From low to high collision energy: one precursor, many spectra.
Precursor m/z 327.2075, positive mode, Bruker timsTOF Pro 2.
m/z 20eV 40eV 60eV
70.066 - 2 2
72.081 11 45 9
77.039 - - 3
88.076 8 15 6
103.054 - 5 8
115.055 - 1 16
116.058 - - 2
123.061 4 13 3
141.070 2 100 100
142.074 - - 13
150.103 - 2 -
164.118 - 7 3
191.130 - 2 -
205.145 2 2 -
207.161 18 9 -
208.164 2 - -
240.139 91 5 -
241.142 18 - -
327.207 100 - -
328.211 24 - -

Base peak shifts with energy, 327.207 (C20H27N2O2+) first, then 141.070 (C11H9+) at the top of the ramp.
1. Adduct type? [M+H]+
2. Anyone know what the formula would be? C20H26N2O2
3. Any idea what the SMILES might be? CC(C)(CNC(=O)Cc1ccc2ccccc2c1)N1CCOCC1
4. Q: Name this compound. N-[2-methyl-2-(morpholin-4-yl)propyl]-2-(naphthalen-2-yl)acetamide
